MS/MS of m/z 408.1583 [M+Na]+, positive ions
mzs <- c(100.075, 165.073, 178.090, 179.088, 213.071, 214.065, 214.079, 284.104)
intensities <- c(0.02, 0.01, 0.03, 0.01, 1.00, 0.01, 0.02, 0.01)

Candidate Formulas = C22H24FNO4 (+0.4 ppm), C14H26ClF2N5O3 (-0.4 ppm), C17H33ClFNOS2 (+3.8 ppm), C14H23N7O6 (-4.9 ppm), C12H28ClN7O3S (+7.3 ppm); 80 CHNOPSFCl formulas within 10 ppm
Formula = C22H24FNO4
Rdbe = 11
Groups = carboxylic acid; amide; benzene ring; aryl fluoride
Smiles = Cc1ccc(-c2ccc(C(=O)N(CCC(=O)O)C3CCOCC3)c(F)c2)cc1
Instrument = Bruker timsTOF Pro 2
Collision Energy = 40 eV
Ccs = 206.4
